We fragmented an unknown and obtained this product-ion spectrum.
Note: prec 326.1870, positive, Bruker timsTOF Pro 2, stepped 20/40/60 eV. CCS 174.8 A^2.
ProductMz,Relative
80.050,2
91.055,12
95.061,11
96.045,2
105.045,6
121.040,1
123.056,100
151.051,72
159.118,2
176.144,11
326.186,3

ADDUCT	[M+H]+
NEUTRAL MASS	325.1790
DIAGNOSTIC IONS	91.055 = benzyl/tropylium
FORMULA	C19H23N3O2
GROUPS	amide; benzene ring
SMILES	C(C(=O)NCC1(Cc2ccccc2)CCC1)n1nc(C)ccc1=O
